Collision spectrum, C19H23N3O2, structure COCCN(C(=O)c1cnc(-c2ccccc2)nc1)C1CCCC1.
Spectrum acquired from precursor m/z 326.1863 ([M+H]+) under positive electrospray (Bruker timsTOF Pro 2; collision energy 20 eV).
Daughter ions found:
(142.123 41);(183.056 26);(185.071 7);(226.098 24);(258.124 15);(294.160 9);(326.187 100)
Ion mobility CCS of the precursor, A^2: 183.8
